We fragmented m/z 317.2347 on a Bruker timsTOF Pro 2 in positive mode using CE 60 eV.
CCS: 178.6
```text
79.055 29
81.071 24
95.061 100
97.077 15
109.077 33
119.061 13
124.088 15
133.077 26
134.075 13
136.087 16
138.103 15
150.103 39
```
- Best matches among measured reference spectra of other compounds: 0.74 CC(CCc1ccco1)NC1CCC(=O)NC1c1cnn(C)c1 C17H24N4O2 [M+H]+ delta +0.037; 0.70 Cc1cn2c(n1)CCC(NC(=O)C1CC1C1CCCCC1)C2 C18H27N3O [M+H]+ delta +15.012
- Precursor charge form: [M+H]+
- Molecular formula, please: C18H28N4O
- Write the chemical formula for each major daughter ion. 150.103 C8H12N3+, 138.103 C7H12N3+, 136.087 C7H10N3+, 133.077 C8H9N2+, 109.077 C6H9N2+, 95.061 C5H7N2+, 81.071 C6H9+, 79.055 C6H7+
- Structure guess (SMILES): CN1C(=O)CCC(NC2CCC3(CC2)CC3)C1c1ccnn1C
